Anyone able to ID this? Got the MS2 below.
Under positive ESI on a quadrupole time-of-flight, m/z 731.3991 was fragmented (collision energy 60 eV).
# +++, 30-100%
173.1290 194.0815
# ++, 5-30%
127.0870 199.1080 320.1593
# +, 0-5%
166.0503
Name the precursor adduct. [2M+H]+. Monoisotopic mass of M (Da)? 365.1951. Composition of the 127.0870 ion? C6H11N2O+. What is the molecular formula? C18H27N3O5. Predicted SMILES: CCOC(=O)c1c(C)[nH]c(C(=O)N2CCCN(C(=O)OCC)CC2)c1C.
